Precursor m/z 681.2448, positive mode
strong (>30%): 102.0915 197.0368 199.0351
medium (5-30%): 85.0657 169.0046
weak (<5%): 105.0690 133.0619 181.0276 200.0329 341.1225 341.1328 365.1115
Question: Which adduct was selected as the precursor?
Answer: [2M+H]+
Question: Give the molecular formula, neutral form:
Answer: C16H21ClN2O4
Question: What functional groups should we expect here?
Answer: urea; benzene ring; aryl chloride
Question: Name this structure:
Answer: 1-[(9-chloro-3,4-dihydro-2H-1,5-benzodioxepin-7-yl)methyl]-3-[(oxolan-3-yl)methyl]urea
Question: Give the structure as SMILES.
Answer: O=C(NCc1cc(Cl)c2c(c1)OCCCO2)NCC1CCOC1
Question: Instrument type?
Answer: Bruker timsTOF Pro 2
Question: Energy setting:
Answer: 60 eV
Question: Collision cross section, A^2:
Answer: 249.2
